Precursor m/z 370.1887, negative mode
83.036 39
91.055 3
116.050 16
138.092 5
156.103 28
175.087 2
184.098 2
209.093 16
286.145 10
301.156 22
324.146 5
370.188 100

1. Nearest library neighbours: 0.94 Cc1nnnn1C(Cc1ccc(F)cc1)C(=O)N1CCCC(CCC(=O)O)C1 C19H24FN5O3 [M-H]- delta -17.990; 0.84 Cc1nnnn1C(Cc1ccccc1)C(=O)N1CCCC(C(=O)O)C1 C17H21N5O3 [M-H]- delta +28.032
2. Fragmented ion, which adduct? [M-H]-
3. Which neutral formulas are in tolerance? C19H25N5O3 (+0.6 ppm), C14H34ClN5S2 (+4.2 ppm), C16H35Cl2N3S (+8.4 ppm), C11H26FN7O6 (+8.4 ppm), C17H32F3NS2 (+8.5 ppm); 49 CHNOPSFCl formulas within 10 ppm
4. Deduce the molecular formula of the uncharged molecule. C19H25N5O3
5. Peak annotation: 324.146 C17H18N5O2-; 286.145 C17H20NO3-; 156.103 C8H14NO2-; 138.092 C8H12NO-; 116.050 C8H6N-; 83.036 C2H3N4-
6. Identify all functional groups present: carboxylic acid; amide; benzene ring; piperidine
7. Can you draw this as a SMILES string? Cc1nnnn1C(Cc1ccccc1)C(=O)N1CCCC(CCC(=O)O)C1
8. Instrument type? Bruker timsTOF Pro 2
9. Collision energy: stepped 20/40/60 eV
10. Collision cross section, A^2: 187.7
